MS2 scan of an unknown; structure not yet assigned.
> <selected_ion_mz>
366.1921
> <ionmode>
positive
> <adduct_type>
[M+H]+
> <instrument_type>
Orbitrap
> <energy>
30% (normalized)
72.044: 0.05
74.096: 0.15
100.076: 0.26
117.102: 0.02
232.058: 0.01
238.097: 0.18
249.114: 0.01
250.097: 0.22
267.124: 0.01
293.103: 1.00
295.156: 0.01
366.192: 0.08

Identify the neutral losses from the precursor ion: C4H11N (diethylamine) to 293.103. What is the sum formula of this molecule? C20H23N5O2. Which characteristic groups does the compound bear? urea; benzene ring; pyrazole; pyrimidine. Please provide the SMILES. CCN(CC)C(=O)N1CCc2nc3cc(-c4ccccc4)[nH]n3c(=O)c2C1. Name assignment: N,N-diethyl-9-oxo-2-phenyl-1,5,6,9-tetrahydropyrazolo[1,5-a]pyrido[4,3-d]pyrimidine-7(8H)-carboxamide.
